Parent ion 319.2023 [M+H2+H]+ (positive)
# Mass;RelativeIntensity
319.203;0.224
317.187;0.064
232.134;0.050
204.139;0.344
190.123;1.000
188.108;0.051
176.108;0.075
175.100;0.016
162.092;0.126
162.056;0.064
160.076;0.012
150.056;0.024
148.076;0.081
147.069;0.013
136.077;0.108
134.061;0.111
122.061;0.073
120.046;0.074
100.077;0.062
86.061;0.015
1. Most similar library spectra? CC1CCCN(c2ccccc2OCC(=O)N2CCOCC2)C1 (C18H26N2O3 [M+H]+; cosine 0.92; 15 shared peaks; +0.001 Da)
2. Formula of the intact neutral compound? C18H24N2O3
3. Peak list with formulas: 204.139 C13H18NO+; 190.123 C12H16NO+; 176.108 C11H14NO+; 162.092 C10H12NO+; 148.076 C9H10NO+; 136.077 C8H10NO+; 134.061 C8H8NO+; 120.046 C7H6NO+
4. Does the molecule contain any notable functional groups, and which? amide, methoxy, benzene ring, piperidine
5. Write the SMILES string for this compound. COc1cccc(C2(NC(=O)C3CCCN(C(C)=O)C3)CC2)c1
6. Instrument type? Bruker timsTOF Pro 2
7. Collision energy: 40 eV
8. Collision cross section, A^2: 176.7
